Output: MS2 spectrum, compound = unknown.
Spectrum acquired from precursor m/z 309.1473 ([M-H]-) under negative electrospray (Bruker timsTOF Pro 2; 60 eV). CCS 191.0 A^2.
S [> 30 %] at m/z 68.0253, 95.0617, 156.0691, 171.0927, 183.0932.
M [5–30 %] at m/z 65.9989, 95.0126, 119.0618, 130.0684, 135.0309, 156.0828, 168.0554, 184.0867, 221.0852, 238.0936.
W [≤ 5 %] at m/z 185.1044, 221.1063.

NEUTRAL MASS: 310.1542
PRECURSOR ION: C16H17N6O-
FRAGMENTS: 183.0932 C12H11N2-, 171.0927 C11H11N2-, 156.0828 C11H10N-, 156.0691 C10H8N2-, 95.0617 C5H7N2-, 95.0126 C3HN3O-, 68.0253 C2H2N3-
FORMULA: C16H18N6O
RDBE: 11
GROUPS: amide, benzene ring, pyrazole
SMILES: Cc1cc(C)n(-c2ccc(C(C)NC(=O)c3c[nH]nn3)cc2)n1
NAME: N-{1-[4-(3,5-dimethyl-1H-pyrazol-1-yl)phenyl]ethyl}-1H-1,2,3-triazole-4-carboxamide
